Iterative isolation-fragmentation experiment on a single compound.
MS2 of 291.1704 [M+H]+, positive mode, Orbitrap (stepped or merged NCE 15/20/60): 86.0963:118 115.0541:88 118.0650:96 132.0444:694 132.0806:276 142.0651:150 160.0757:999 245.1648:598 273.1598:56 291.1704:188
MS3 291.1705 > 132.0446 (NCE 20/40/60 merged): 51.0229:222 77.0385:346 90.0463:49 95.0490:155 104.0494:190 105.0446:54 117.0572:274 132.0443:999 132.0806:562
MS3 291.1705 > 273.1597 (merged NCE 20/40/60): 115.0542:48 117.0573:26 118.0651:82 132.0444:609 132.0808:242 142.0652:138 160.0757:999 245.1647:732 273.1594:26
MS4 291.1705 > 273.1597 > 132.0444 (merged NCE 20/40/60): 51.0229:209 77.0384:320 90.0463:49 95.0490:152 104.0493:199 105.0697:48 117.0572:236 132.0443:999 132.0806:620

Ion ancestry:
C16H23N2O3+ -(C8H17NO2)-> C8H6NO+
C16H23N2O3+ -(H2O)-> C16H21N2O2+ -(C8H15NO)-> C8H6NO+
What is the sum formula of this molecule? C16H22N2O3
Which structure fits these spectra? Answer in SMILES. CCC(C)C(NC(=O)N1CCCc2ccccc21)C(=O)O
